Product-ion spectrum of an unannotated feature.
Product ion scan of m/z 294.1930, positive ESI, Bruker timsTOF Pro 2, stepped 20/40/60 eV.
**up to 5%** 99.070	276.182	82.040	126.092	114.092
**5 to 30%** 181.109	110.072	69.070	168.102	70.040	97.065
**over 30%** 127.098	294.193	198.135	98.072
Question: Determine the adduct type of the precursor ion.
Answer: [M+H]+
Question: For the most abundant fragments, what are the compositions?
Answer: 198.135 C8H16N5O+, 181.109 C8H13N4O+, 168.102 C9H14NO2+, 127.098 C5H11N4+, 110.072 C5H8N3+, 98.072 C4H8N3+, 70.040 C2H4N3+, 69.070 C5H9+
Question: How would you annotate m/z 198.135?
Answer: C8H16N5O+
Question: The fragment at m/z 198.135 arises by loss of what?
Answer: C6H8O
Question: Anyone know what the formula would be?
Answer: C14H23N5O2
Question: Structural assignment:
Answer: C1CCCC1C(=O)NCCC(=O)NCc1nncn1CC
Question: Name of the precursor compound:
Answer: 3-(cyclopentylformamido)-N-[(4-ethyl-4H-1,2,4-triazol-3-yl)methyl]propanamide
